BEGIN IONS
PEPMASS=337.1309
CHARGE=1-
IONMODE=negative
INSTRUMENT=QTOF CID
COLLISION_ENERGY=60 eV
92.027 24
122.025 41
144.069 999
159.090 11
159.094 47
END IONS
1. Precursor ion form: [M-H]-
2. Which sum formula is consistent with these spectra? C18H18N4O3
3. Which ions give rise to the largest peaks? 159.094 C10H11N2-; 144.069 C9H8N2-; 122.025 C6H4NO2-
4. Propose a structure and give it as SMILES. Cc1ccc2c(c1)nc(CCNC(=O)c1ccc([N+](=O)[O-])cc1)n2C
